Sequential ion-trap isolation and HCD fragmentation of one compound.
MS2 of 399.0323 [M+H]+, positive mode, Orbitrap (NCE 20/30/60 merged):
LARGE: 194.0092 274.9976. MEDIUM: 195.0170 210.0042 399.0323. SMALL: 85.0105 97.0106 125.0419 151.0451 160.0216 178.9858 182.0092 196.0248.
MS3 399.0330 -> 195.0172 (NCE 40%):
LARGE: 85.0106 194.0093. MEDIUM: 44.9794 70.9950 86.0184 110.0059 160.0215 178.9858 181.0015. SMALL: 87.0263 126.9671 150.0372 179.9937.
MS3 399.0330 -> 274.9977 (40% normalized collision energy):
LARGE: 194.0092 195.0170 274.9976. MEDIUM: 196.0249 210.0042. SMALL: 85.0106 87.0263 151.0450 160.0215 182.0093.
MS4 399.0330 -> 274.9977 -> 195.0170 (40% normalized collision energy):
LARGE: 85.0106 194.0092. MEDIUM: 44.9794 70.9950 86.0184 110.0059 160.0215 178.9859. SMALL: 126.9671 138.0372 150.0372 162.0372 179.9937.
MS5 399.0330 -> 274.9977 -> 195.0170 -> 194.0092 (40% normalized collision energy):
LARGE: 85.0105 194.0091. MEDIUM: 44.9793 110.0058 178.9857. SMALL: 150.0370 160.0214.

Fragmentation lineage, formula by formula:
C16H19N2O2S4+ -(C7H10NO2S2)-> C9H9NS2+
C16H19N2O2S4+ -(C7H8S)-> C9H11N2O2S3+ -(H2NO2S)-> C9H9NS2+ -(H)-> C9H8NS2+
- Suggest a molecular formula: C16H18N2O2S4
- What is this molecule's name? 5-(4-ETHYL-1,3-THIAZOL-2-YL)-N-[1-(THIOPHEN-2-YL)PROPYL]THIOPHENE-2-SULFONAMIDE
- Structure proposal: CCc1csc(-c2ccc(S(=O)(=O)NC(CC)c3cccs3)s2)n1
